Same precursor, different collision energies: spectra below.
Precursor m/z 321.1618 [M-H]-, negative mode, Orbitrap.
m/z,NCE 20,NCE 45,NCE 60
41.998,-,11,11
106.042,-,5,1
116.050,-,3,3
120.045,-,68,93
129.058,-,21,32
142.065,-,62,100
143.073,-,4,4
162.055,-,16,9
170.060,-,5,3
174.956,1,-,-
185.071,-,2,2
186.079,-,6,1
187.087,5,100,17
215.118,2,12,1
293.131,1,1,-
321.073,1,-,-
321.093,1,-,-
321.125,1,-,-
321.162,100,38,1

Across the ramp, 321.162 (C20H21N2O2-) is the base peak at the low end and 142.065 (C10H8N-) at the high end.
- Key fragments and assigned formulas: 187.087 C11H11N2O-, 162.055 C9H8NO2-, 142.065 C10H8N-, 129.058 C9H7N-, 120.045 C7H6NO-, 41.998 CNO-
- Formula: C20H22N2O2
- What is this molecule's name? N-[(4-ETHOXYPHENYL)METHYL]-3-(1H-INDOL-4-YL)PROPANAMIDE
- Best-matching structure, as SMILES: CCOc1ccc(CNC(=O)CCc2cccc3[nH]ccc23)cc1
